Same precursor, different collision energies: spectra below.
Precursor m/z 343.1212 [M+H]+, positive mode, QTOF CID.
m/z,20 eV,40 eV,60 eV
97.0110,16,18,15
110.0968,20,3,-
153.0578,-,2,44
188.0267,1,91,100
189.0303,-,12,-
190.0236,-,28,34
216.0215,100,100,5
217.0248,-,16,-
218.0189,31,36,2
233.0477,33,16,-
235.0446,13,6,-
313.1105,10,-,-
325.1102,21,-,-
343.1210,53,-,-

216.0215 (C12H7ClNO+) rules the low-energy spectrum, and 188.0267 (C11H7ClN+) rules the high-energy one.
1. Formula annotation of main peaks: 325.1102 C19H18ClN2O+; 233.0477 C12H10ClN2O+; 216.0215 C12H7ClNO+; 188.0267 C11H7ClN+; 153.0578 C11H7N+; 110.0968 C7H12N+
2. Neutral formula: C19H19ClN2O2
3. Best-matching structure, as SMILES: O=C(NCC1CC12CCOC2)c1cc(-c2ccccn2)ccc1Cl
